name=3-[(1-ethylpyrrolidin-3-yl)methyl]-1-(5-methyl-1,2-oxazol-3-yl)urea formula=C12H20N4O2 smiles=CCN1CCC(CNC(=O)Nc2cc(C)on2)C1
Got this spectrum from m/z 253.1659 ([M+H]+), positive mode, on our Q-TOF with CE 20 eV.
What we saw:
ion at 253.1666, 0.43
ion at 155.1185, 1.00
ion at 129.1393, 0.20
ion at 125.0351, 0.03
ion at 112.1126, 0.02
ion at 110.0970, 0.02
ion at 99.0554, 0.15
CCS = 156.5
